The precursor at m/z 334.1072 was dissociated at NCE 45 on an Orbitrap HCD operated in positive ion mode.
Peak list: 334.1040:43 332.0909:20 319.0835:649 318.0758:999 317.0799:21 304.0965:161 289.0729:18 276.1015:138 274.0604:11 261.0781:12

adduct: [M+H]+
formula: C20H15NO4
smiles: CN1Cc2c(ccc3c2OCO3)-c2ccc3cc4c(cc3c21)OCO4
name: Dihydrosanguinarine
reported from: Chelidonium majus, Papaver somniferum, Papaver bracteatum, among others
